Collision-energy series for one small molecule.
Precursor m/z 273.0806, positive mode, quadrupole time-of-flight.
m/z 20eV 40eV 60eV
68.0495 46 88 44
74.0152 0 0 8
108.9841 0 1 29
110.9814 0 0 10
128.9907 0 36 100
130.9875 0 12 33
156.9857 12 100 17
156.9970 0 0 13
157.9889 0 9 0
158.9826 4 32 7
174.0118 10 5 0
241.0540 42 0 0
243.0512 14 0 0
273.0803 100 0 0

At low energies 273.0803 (C12H15ClFN2O2+) dominates the spectrum; 128.9907 (C6H3ClF+) does so at high energies.
ADDUCT	[M+H]+
FRAGMENTS	241.0540 C11H11ClFN2O+, 174.0118 C7H6ClFNO+, 156.9857 C7H3ClFO+, 128.9907 C6H3ClF+, 108.9841 C6H2Cl+, 68.0495 C4H6N+
FORMULA	C12H14ClFN2O2
SMILES	COC1CNCC1NC(=O)c1ccc(Cl)c(F)c1
